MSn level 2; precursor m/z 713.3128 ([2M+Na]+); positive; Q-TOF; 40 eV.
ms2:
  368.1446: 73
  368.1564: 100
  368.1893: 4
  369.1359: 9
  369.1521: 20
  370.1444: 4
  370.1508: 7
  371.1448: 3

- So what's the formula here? C17H23N5OS
